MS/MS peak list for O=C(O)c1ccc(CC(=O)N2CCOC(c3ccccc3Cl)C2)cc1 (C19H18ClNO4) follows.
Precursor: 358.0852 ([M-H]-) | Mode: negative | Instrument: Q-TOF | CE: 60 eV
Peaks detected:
# abundant
117.034
# less abundant
153.012 91.055
Collision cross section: 184.1
